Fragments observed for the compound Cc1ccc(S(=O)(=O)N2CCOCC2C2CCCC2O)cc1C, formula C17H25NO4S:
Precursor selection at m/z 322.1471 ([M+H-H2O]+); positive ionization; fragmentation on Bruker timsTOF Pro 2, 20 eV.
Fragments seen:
m/z (Th)	Relative intensity
105.0703	26
152.1072	68
153.0371	17
153.1155	38
168.1033	22
169.0321	56
212.0746	67
240.0693	31
254.0854	100
322.1479	78
CCS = 174.5
